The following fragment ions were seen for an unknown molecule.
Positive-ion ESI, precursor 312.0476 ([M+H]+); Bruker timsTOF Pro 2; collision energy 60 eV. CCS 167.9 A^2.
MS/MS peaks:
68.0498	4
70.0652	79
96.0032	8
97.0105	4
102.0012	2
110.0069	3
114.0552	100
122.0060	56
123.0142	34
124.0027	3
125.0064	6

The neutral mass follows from [M+H]+ as 312.0476 - 1.0073 = 311.0403 Da.
formula_candidates=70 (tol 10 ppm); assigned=C12H13N3O3S2; error=+1.6 ppm; rdbe=8
Fragment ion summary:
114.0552 C5H8NO2+, loss of C7H6N2OS2
97.0105 C5H5S+, loss of C7H9N3O3S
96.0032 C5H4S+, loss of C7H10N3O3S
70.0652 C4H8N+, loss of C8H6N2O3S2
68.0498 C4H6N+, loss of C8H8N2O3S2
Each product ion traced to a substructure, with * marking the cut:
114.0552 *CCN1CCOC1=O
97.0105 *c1sccc1C
96.0032 *c1sccc1C
Verdict: Cc1ccsc1-c1nnc(SCCN2CCOC2=O)o1 (formula C12H13N3O3S2).
